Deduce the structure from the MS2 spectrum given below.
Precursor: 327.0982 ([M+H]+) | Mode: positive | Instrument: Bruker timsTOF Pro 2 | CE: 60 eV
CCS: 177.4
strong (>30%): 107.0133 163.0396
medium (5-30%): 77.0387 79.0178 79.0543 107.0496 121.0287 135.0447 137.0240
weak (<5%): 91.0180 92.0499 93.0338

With [M+H]+ as the ion type, we get M = 327.0982 - 1.0073 = 326.0909.
77 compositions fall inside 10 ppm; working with C17H14N2O5 (+2.0 ppm; RDBE 12).
Given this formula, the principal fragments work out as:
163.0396 C9H7O3+, loss of C8H8N2O2
107.0496 C7H7O+, loss of C10H8N2O4
107.0133 C6H3O2+, loss of C11H12N2O3
79.0543 C6H7+, loss of C11H8N2O5
77.0387 C6H5+, loss of C11H10N2O5; phenyl
Annotated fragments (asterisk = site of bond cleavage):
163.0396 *C(=O)c1cccc2c1OCCO2
Confirmed: Cn1c(=O)oc2cc(NC(=O)c3cccc4c3OCCO4)ccc21 (C17H14N2O5).
